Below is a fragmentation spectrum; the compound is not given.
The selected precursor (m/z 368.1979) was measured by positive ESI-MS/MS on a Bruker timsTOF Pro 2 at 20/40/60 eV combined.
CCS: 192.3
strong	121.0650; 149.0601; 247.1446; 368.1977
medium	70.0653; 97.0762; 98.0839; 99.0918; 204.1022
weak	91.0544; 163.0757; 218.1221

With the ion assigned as [M+H]+, the free molecule has mass 368.1979 - 1.0073 = 367.1906.
10 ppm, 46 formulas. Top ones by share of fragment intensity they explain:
C18H26FN3O4 -0.3 ppm, 100%
C14H25N9OS +0.9 ppm, 100%
C21H25N3O3 +2.8 ppm, 99%
C15H26N7O2P +5.6 ppm, 100%
Rather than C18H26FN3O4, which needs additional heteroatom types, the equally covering C21H25N3O3 is selected (+2.8 ppm, RDBE 11).
Fragment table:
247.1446 C14H19N2O2+, loss of C7H7NO
204.1022 C12H14NO2+, loss of C9H12N2O
149.0601 C9H9O2+, loss of C12H17N3O
121.0650 C8H9O+, loss of C13H17N3O2
99.0918 C5H11N2+, loss of C16H15NO3
Annotation: COC(=O)c1ccc(CN2CCN(CC(=O)Nc3ccccc3)CC2)cc1, C21H25N3O3
